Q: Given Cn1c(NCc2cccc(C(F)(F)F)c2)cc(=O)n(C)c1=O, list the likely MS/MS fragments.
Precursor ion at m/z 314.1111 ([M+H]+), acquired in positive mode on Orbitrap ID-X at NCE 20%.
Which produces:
30-100%: 314.1108 [C14H15F3N3O2+] | 5-30%: 294.1047 [C14H14F2N3O2+],168.0766 [C7H10N3O2+]
